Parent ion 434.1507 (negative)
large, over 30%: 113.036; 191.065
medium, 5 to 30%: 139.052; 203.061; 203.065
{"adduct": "[M+HCOO]-", "neutral_mass": "389.1522", "formula": "C18H23N5O3S", "precursor_ion": "C19H24N5O5S-", "fragments": "203.065 C11H11N2S-, 191.065 C10H11N2S-, 139.052 C6H7N2O2-, 113.036 C4H5N2O2-", "groups": "amide; lactam; piperazine; thiophene; pyrimidine", "smiles": "CCc1nc(C)c2c(C)c(C(=O)N3CCN(CC(=O)NC)C(=O)C3)sc2n1", "instrument": "Bruker timsTOF Pro 2", "collision_energy": "60 eV", "ccs": "207.8"}
